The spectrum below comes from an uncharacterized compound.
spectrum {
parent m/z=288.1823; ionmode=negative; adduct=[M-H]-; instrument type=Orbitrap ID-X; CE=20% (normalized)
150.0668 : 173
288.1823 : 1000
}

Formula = C15H23N5O
Smiles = CCc1[nH]nc(NC(=O)c2cc(C(C)(C)C)nn2C)c1C
